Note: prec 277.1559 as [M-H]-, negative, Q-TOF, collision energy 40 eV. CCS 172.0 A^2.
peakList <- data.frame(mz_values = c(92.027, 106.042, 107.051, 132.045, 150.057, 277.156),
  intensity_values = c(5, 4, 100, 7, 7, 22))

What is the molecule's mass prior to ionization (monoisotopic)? 278.1630
Precursor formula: C15H21N2O3-
What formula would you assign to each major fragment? 150.057 C8H8NO2-, 132.045 C8H6NO-, 107.051 C7H7O-
Based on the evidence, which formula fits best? C15H22N2O3
How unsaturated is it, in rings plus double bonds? 6
Annotated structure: Cc1ccc(C(=O)NCCCN2CCOCC2)c(O)c1
